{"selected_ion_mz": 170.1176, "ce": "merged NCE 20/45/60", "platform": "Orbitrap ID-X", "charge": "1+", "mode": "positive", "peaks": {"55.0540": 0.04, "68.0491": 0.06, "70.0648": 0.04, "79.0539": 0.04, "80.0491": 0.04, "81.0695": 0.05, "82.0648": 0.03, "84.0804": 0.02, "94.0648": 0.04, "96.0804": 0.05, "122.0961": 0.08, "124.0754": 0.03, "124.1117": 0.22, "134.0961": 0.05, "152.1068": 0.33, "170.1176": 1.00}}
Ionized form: [M+H]+. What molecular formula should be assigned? C9H15NO2. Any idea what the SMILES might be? O=C(O)C1CC2CCCCN2C1.
